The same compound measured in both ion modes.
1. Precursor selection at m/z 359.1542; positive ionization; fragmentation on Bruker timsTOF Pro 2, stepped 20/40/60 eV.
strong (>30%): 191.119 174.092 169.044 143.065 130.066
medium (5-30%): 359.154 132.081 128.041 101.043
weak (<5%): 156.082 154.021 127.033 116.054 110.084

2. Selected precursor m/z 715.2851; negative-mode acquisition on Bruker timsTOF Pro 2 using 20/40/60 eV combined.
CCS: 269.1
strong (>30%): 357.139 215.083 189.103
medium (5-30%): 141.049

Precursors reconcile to 358.1469 from 359.1542 as [M+H]+, 358.1462 from 715.2851 as [2M-H]-.
Question: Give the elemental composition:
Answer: C18H22N4O2S
Question: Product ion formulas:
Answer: from the [M+H]+ precursor, 191.119 C11H15N2O+; 174.092 C11H12NO+; 169.044 C7H9N2OS+; 143.065 C6H11N2S+; 130.066 C9H8N+
Question: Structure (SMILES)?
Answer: CCc1nc(NC(=O)NC(CO)Cc2c[nH]c3ccccc23)sc1C
Question: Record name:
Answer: 3-(4-ethyl-5-methyl-1,3-thiazol-2-yl)-1-[1-hydroxy-3-(1H-indol-3-yl)propan-2-yl]urea
